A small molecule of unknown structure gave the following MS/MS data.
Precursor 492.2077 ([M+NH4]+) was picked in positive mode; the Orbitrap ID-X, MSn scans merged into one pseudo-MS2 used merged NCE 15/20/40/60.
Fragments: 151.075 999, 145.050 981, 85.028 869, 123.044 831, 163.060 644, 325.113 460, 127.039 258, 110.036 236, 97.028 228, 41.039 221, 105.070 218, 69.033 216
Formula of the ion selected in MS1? C21H34NO12+. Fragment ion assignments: 151.075 C9H11O2+; 145.050 C6H9O4+; 85.028 C4H5O2+. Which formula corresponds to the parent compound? C21H30O12. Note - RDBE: 7. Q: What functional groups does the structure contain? alcohol; glycoside; benzene ring. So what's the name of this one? 3,4-Dihydroxyallylbenzene 3,4-di-O-glucoside. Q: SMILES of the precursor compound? C=CCc1ccc(OC2OC(CO)C(O)C(O)C2O)c(OC2OC(CO)C(O)C(O)C2O)c1.
